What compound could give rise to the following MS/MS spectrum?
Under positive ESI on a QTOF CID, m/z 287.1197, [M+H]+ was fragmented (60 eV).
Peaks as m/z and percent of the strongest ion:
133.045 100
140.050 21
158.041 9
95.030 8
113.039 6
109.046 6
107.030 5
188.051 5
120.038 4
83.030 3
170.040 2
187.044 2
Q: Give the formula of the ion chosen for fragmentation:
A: C16H16FN2O2+
Q: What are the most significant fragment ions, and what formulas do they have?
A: 158.041 C10H5FN+, 113.039 C6H6FO+, 95.030 C6H4F+
Q: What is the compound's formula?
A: C16H15FN2O2
Q: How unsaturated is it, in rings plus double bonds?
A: 10
Q: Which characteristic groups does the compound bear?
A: amide; benzene ring; pyridine; aryl fluoride
Q: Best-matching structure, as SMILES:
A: CC1CC1NC(=O)c1ccc(Oc2cccc(F)c2)cn1
Q: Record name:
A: 5-(3-fluorophenoxy)-N-[(1R,2R)-2-methylcyclopropyl]pyridine-2-carboxamide
